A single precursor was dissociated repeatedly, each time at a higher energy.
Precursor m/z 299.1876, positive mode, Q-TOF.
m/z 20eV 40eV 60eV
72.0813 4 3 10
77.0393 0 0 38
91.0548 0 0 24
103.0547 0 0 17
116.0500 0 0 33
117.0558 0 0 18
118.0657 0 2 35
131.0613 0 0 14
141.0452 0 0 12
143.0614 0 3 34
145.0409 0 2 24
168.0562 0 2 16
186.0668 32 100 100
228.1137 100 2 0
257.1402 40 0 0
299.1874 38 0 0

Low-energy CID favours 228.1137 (C13H14N3O+), whereas high-energy CID favours 186.0668 (C10H8N3O+).
1. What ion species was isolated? [M+H]+
2. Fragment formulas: 257.1402 C14H17N4O+; 228.1137 C13H14N3O+; 186.0668 C10H8N3O+; 168.0562 C10H6N3+; 143.0614 C9H7N2+; 141.0452 C9H5N2+; 77.0393 C6H5+
3. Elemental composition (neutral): C17H22N4O
4. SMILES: C(=O)(Nc1cc(-c2ccccc2)nn1C(C)C)N1CCCC1
